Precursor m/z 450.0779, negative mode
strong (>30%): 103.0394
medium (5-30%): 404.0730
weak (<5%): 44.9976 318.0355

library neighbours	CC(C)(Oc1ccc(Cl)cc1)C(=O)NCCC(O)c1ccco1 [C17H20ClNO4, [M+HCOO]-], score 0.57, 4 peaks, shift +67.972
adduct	[M+HCOO]-
candidate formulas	C23H17Cl2N3 (-0.6 ppm), C19H20NO5PS (-0.7 ppm), C20H20ClNO4S (-1.1 ppm), C17H14F2N5O3P (-1.3 ppm), C12H22Cl2FN5O3S (-1.8 ppm); 106 CHNOPSFCl formulas within 5 ppm
formula	C20H20ClNO4S
smiles	CC(C)(Oc1ccc(Cl)cc1)C(=O)NCC(O)c1ccc(-c2ccsc2)o1
instrument	Orbitrap ID-X
collision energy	15% (normalized)
